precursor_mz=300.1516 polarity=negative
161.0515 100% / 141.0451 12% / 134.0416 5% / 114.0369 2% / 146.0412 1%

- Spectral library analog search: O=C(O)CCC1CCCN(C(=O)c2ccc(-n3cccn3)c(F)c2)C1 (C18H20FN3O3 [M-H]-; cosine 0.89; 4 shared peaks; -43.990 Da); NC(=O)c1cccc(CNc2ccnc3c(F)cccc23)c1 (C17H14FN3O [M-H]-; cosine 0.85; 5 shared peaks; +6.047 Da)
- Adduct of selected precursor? [M-H]-
- Determine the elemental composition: C17H20FN3O
- Structure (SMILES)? CC(=O)N1CCC(CNc2ccnc3c(F)cccc23)CC1
- Which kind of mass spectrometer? Bruker timsTOF Pro 2
- Collision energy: 60 eV
- CCS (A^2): 186.7
